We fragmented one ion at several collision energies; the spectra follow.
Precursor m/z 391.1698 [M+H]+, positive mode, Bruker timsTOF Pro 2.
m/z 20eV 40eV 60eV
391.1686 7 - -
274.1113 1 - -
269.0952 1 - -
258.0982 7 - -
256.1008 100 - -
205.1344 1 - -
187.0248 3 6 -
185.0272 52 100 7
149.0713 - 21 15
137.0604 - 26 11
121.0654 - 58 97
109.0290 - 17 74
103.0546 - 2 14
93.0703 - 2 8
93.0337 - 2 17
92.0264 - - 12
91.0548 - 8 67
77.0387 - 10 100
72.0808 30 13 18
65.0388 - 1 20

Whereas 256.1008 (C12H18NO3S+) is the most intense fragment under gentle conditions, 77.0387 (C6H5+) prevails under harsh ones.
Q: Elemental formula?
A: C20H26N2O4S
Q: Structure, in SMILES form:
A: CCCN(CC(=O)Nc1ccccc1C)S(=O)(=O)c1ccc(OCC)cc1
Q: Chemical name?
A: N-(2-methylphenyl)-2-(N-propyl-4-ethoxybenzenesulfonamido)acetamide
